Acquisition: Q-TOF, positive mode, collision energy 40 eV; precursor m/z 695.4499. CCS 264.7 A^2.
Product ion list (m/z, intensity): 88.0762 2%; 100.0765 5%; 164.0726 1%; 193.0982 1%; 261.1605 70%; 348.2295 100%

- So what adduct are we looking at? [2M+H]+
- Which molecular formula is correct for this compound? C19H29N3O3
- What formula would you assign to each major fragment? 348.2295 C19H30N3O3+; 261.1605 C15H21N2O2+; 100.0765 C5H10NO+
- What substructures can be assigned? amide, tertiary amine, pyridine, piperidine, morpholine
- Known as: 4-[4-methyl-4-(morpholin-4-yl)piperidine-1-carbonyl]-6-(propan-2-yl)pyridin-2-ol
- Please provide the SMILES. CC(C)c1cc(C(=O)N2CCC(C)(N3CCOCC3)CC2)cc(O)n1
